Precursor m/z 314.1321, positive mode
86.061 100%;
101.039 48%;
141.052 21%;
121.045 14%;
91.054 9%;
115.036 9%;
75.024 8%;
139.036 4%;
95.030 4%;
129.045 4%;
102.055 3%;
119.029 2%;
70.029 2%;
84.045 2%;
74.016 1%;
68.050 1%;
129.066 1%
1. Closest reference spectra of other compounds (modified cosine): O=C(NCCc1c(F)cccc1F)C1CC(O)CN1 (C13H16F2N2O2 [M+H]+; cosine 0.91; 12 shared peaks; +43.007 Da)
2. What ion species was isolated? [M+H]+
3. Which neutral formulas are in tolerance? C16H21ClFNO2 (+1.1 ppm), C14H17F2N3O3 (+3.3 ppm), C18H20NO2P (+5.3 ppm); 36 CHNOPSFCl formulas within 10 ppm
4. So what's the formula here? C14H17F2N3O3
5. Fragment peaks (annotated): 141.052 C8H7F2+; 101.039 C8H5+; 86.061 C4H8NO+
6. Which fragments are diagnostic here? 91.054 = benzyl/tropylium
7. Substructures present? amide; urea; benzene ring; morpholine; aryl fluoride
8. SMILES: CC(NC(=O)N1CCOC(C(N)=O)C1)c1cccc(F)c1F
9. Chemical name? N4-[1-(2,3-difluorophenyl)ethyl]morpholine-2,4-dicarboxamide
10. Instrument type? Bruker timsTOF Pro 2
11. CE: 60 eV
